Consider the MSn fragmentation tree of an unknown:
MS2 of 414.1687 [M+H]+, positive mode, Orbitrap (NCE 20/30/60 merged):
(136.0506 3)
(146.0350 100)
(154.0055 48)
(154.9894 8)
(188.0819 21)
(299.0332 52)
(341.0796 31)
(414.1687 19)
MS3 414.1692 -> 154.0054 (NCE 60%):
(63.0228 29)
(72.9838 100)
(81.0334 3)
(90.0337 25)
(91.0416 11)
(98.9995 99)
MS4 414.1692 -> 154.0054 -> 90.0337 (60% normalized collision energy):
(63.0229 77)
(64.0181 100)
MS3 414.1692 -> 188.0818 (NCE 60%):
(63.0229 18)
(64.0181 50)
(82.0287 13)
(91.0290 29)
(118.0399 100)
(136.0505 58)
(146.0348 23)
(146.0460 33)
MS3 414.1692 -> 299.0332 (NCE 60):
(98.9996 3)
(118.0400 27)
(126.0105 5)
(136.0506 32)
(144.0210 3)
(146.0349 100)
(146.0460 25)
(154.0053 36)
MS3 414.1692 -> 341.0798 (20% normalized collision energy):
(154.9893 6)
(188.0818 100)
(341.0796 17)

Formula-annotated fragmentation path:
C21H25ClN5O2+ -(C14H20N4O)-> C7H5ClNO+ -(CHClO)-> C6H4N+
C21H25ClN5O2+ -(C11H15ClN2O)-> C10H10N3O+
C21H25ClN5O2+ -(C7H17N)-> C14H8ClN4O2+
C21H25ClN5O2+ -(C4H11N)-> C17H14ClN4O2+
{"formula": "C21H24ClN5O2", "smiles": "CC(C)CNC(=O)c1ccc(NC(=O)c2cnc3c(cnn3C(C)C)c2)cc1Cl", "name": "N-{3-chloro-4-[(2-methylpropyl)carbamoyl]phenyl}-1-(propan-2-yl)-1H-pyrazolo[3,4-b]pyridine-5-carboxamide"}
